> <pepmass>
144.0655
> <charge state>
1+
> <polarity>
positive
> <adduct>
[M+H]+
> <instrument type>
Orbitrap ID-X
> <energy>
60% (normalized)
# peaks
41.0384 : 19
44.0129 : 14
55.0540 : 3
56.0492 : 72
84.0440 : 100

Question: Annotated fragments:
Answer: 84.0440 C4H6NO+, 56.0492 C3H6N+, 44.0129 CH2NO+, 41.0384 C3H5+
Question: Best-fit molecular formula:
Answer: C6H9NO3
Question: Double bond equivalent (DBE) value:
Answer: 3
Question: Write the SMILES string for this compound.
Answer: O=C(O)CC1CCC(=O)N1
